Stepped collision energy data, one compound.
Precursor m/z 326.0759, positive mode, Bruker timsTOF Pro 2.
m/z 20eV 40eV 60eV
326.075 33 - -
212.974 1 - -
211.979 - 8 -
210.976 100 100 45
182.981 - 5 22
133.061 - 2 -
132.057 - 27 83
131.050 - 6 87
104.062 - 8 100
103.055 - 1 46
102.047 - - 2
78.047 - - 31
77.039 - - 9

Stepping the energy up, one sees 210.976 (C9H8BrO+) lose its lead to 104.062 (C8H8+).
adduct	[M+H]+
fragments	210.976 C9H8BrO+; 182.981 C8H8Br+; 132.057 C9H8O+; 131.050 C9H7O+; 104.062 C8H8+; 103.055 C8H7+; 78.047 C6H6+
formula	C15H20BrNO2
smiles	OC1CCC(NCc2cc(Br)cc3c2OCC3)CC1
name	4-{[(5-bromo-2,3-dihydro-1-benzofuran-7-yl)methyl]amino}cyclohexan-1-ol
